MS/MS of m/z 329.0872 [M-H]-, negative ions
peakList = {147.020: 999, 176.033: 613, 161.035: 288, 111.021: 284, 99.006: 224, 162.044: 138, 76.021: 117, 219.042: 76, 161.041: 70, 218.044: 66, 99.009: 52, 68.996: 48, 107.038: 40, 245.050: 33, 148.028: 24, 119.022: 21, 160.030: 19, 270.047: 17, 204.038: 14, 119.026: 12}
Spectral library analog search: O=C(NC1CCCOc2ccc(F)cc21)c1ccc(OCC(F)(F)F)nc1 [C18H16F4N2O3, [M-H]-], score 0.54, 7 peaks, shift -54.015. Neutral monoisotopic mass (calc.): 330.0940. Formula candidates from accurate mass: C13H13F3N4O3 (+1.5 ppm), C16H21ClFO2P (-2.1 ppm), C8H17ClF2N8S (-2.6 ppm), C10H22N2O6S2 (+7.7 ppm), C13H18F4O3S (+9.7 ppm); 76 CHNOPSFCl formulas within 10 ppm. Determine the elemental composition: C13H13F3N4O3. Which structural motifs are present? amide, pyridine, trifluoromethyl. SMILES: Cc1noc(C(C)NC(=O)c2ccc(OCC(F)(F)F)nc2)n1. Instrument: Bruker timsTOF Pro 2. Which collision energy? 40 eV. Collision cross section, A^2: 179.1.
